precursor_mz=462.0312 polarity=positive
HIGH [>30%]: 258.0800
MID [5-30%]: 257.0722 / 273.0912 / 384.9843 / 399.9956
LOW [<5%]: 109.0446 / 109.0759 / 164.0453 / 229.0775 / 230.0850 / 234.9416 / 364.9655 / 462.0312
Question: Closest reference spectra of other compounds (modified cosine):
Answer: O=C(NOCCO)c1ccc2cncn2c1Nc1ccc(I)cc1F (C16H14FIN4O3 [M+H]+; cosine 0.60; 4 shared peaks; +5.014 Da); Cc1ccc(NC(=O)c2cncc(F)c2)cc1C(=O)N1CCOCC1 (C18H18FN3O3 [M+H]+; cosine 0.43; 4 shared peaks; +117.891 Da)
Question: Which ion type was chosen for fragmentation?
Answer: [M+H]+
Question: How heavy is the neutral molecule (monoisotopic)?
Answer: 461.0248
Question: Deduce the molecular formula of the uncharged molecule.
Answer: C16H17FIN3O4
Question: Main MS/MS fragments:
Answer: 399.9956 C14H12FIN3O2+; 258.0800 C14H11FN2O2+; 257.0722 C14H10FN2O2+
Question: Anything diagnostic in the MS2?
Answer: 109.0446 = fluorobenzyl
Question: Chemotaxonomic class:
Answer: Organoheterocyclic compounds > Pyridines and derivatives > Pyridinecarboxylic acids and derivatives
Question: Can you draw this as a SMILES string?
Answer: Cc1cc(C(=O)NOCCO)c(Nc2ccc(I)cc2F)n(C)c1=O
Question: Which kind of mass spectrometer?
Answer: Orbitrap ID-X
Question: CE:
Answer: NCE 30
